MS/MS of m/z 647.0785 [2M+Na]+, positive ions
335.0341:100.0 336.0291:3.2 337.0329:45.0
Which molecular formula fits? C12H13ClN4O2S
Q: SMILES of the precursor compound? Cn1cnnc1C1CN(C(=O)c2ccc(Cl)s2)CCO1
Which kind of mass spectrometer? Bruker timsTOF Pro 2
CE: 40 eV
CCS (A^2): 235.9
